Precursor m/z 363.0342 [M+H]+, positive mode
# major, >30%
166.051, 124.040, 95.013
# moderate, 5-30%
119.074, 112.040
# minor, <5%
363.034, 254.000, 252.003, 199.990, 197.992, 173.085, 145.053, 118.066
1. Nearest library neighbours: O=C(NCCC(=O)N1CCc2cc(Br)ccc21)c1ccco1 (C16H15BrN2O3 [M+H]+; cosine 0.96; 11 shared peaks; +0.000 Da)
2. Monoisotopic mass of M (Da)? 362.0266
3. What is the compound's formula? C16H15BrN2O3
4. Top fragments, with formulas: 166.051 C8H8NO3+; 124.040 C6H6NO2+; 95.013 C5H3O2+
5. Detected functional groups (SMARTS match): amide, benzene ring, furan, aryl bromide
6. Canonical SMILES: O=C(NCCC(=O)N1CCc2ccc(Br)cc21)c1ccco1
7. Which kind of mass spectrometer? Bruker timsTOF Pro 2
8. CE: stepped 20/40/60 eV
9. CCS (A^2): 176.7
